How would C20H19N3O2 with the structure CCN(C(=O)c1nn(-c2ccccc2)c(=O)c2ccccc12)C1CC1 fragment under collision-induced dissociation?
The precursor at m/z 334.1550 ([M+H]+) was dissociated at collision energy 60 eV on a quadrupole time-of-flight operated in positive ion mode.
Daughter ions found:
    65.0388:24 (C5H5+)
    77.0388:40 (C6H5+)
    79.0547:37 (C6H7+)
    89.0391:26
    91.0551:24
    93.0343:15 (C6H5O+)
    102.0344:26
    107.0500:8
    115.0552:54
    117.0706:100
    129.0454:22 (C8H5N2+)
    130.0295:13 (C8H4NO+)
    135.0450:14
    163.0413:13
    165.0702:9
    192.0684:22 (C13H8N2+)
    221.0695:10
